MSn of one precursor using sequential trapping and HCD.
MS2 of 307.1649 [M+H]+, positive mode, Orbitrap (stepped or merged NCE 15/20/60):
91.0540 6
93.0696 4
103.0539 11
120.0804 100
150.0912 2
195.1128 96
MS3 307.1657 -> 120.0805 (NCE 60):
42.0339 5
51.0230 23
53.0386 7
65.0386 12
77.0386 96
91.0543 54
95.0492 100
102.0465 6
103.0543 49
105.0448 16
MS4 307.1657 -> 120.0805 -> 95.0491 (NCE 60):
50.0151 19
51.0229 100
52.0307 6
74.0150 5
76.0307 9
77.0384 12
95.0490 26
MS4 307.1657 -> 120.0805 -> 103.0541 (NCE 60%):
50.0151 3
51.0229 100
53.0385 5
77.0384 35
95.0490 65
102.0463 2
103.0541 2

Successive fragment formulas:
C16H23N2O4+ -(C8H13NO4)-> C8H10N+ -(H3N)-> C8H7+
Formula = C16H22N2O4
Smiles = NC(=O)C(O)C(Cc1ccccc1)NC(=O)OC1CCCC1
